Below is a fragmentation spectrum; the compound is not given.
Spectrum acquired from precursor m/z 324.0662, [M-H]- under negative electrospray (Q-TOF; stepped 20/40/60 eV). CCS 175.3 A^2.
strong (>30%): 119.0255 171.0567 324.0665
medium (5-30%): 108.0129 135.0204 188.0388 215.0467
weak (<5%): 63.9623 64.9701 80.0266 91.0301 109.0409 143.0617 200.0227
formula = C13H15N3O5S
smiles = Cc1oc(S(=O)(=O)N(C)C)cc1C(=O)Nc1ccncc1O
